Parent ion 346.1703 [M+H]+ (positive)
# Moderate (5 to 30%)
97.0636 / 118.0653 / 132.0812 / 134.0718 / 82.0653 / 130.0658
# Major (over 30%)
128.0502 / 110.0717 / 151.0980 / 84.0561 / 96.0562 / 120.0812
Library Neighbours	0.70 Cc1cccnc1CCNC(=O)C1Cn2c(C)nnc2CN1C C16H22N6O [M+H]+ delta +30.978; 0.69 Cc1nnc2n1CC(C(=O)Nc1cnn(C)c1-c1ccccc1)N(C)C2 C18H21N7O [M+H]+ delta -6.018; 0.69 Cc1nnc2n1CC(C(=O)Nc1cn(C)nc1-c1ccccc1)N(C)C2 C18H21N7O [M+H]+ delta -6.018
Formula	C17H23N5OS
Smiles	CSCCc1ccccc1NC(=O)C1Cn2c(C)nnc2CN1C
Instrument	Bruker timsTOF Pro 2
Collision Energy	60 eV
Ccs	181.6
